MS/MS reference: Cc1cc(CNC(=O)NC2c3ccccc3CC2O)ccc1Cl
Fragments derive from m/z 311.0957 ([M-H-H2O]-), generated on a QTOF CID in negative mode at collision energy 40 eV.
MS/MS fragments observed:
strong (>30%): 130.066 [C9H8N-]
medium (5-30%): 125.016 [C7H6Cl-] 128.050 [C9H6N-]
weak (<5%): 156.045 [C10H6NO-]
CCS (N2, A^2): 181.3
